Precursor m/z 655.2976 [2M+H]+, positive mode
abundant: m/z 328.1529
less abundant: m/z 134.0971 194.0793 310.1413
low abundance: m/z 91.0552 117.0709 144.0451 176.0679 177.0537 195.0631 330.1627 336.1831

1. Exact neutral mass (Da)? 327.1444
2. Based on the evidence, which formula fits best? C15H17N7O2
3. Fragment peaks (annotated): 328.1529 C15H18N7O2+; 310.1413 C15H16N7O+; 194.0793 C6H8N7O+; 134.0971 C9H12N+; 117.0709 C9H9+
4. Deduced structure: Cc1nc(C(=O)NC(CO)Cc2ccccc2)nn1-c1nnc[nH]1
5. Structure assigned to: N-(1-hydroxy-3-phenylpropan-2-yl)-5-methyl-1-(4H-1,2,4-triazol-3-yl)-1H-1,2,4-triazole-3-carboxamide
6. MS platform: Bruker timsTOF Pro 2
7. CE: 40 eV
8. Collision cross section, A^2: 263.3
